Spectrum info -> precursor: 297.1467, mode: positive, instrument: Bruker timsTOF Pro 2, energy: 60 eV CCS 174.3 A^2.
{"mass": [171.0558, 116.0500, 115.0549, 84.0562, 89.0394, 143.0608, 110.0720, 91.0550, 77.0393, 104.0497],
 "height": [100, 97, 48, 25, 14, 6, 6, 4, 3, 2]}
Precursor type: [M+H]+
Elemental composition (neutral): C15H16N6O
Fragment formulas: 171.0558 C10H7N2O+, 143.0608 C9H7N2+, 84.0562 C3H6N3+
What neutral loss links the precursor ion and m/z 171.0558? C5H10N4
Telltale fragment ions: 77.0393 = phenyl
What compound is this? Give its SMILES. CC(NC(=O)c1cc(-c2ccccc2)[nH]n1)c1nncn1C
